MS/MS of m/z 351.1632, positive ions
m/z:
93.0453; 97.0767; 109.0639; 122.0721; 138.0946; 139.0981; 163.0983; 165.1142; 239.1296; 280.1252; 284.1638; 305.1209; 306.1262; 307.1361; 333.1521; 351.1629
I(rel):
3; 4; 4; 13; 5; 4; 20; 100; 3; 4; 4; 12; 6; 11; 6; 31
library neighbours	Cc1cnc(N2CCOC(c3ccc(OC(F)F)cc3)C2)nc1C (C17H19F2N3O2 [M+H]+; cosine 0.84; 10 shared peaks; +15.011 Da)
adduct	[M+H]+
formula	C17H20F2N4O2
fragments	333.1521 C17H19F2N4O+, 307.1361 C15H17F2N4O+, 305.1209 C15H15F2N4O+, 280.1252 C14H16F2N3O+, 239.1296 C14H15N4+, 163.0983 C8H11N4+, 139.0981 C6H11N4+, 109.0639 C7H9O+
neutral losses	H2O (water) to 333.1521
rdbe	9
groups	benzene ring; morpholine; pyrimidine
smiles	CN(C)c1ccnc(N2CCOC(c3ccc(OC(F)F)cc3)C2)n1
instrument	Bruker timsTOF Pro 2
collision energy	40 eV
ccs	182.8
